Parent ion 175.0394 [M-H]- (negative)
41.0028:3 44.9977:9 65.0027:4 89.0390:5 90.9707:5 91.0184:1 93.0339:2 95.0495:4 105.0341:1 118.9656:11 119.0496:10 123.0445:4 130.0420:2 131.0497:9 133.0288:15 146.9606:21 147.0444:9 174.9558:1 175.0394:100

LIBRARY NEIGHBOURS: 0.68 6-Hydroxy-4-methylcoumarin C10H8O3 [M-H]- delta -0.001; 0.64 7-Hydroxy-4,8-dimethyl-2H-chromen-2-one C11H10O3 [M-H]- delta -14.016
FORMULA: C10H8O3
FRAGMENTS: 147.0444 C9H7O2-, 133.0288 C8H5O2-, 131.0497 C9H7O-, 119.0496 C8H7O-
CLASS: Hydroxycoumarins
NP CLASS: Shikimates and Phenylpropanoids > Coumarins > Simple coumarins
SMILES: Cc1cc(=O)oc2cc(O)ccc12
NAME: 4-methylumbelliferone
REPORTED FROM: Ferula fukanensis
INSTRUMENT: Orbitrap ID-X
COLLISION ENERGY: NCE 20/45/60 merged
